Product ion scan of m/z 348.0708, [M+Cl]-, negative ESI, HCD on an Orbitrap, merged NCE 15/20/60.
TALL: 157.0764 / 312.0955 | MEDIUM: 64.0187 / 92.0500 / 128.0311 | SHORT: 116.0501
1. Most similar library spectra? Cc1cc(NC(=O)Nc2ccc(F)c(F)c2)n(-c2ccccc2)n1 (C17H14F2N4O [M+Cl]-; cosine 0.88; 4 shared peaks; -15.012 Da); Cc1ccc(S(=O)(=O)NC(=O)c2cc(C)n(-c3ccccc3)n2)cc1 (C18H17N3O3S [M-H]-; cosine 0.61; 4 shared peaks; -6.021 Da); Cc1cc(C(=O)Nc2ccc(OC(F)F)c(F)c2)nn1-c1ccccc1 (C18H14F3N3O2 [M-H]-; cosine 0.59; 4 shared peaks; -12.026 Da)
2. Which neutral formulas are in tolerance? C13H20N3O2PS (0.0 ppm), C12H16FN5O2S (+1.7 ppm), C17H13F2N3O (-4.1 ppm); 22 CHNOPSFCl formulas within 5 ppm
3. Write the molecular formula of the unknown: C17H13F2N3O
4. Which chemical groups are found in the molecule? amide, benzene ring, pyrazole, aryl fluoride
5. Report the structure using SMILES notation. N(C(=O)c1cnn(-c2ccccc2)c1C)c1cc(F)cc(F)c1
